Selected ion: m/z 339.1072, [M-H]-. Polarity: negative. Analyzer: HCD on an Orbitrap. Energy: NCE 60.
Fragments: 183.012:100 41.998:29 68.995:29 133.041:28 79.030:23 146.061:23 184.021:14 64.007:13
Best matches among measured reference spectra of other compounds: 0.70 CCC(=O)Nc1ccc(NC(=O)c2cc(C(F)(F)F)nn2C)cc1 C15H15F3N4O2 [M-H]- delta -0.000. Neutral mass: 340.1147. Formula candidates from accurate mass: C17H21FO4S (+0.1 ppm), C15H15F3N4O2 (-0.7 ppm), C13H20N6OS2 (+1.4 ppm), C10H21FN6O2S2 (-2.0 ppm), C17H19ClF2N2O (-2.7 ppm); 39 CHNOPSFCl formulas within 5 ppm. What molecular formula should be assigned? C15H15F3N4O2. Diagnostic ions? 41.998 = cyanate. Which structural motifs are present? alcohol; urea; benzene ring; pyrazole; trifluoromethyl. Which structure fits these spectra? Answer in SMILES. O=C(Nc1cnn(CC(F)(F)F)c1)NC1c2ccccc2CC1O.
